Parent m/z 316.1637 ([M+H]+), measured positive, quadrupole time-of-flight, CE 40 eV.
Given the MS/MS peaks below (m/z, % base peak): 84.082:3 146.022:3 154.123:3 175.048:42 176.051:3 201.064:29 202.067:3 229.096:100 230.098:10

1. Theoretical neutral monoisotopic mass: 315.1558
2. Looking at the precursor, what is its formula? C15H21F3N3O+
3. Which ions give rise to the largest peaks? 229.096 C11H12F3N2+; 201.064 C9H8F3N2+; 175.048 C7H6F3N2+
4. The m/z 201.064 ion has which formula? C9H8F3N2+
5. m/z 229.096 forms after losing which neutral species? C4H9NO
6. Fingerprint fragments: 84.082 = tetrahydropyridinium (piperidine type)
7. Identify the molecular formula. C15H20F3N3O
8. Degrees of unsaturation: 6
9. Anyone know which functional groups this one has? amide, aniline nitrogen, pyridine, piperidine, trifluoromethyl
10. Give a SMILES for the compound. CCCC(=O)NC1CCCN(c2cc(C(F)(F)F)ccn2)C1
